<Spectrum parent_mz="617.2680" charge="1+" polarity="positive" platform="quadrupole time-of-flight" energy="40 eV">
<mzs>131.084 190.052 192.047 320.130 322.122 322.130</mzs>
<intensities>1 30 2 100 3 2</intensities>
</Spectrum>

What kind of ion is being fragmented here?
[2M+Na]+
Give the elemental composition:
C15H23NO3S
What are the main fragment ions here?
320.130 C15H23NNaO3S+, 190.052 C5H13NNaO3S+
Structural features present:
methoxy, sulfonamide, benzene ring
Predicted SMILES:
CCC(CS(=O)(=O)NC1CCCc2ccccc21)OC
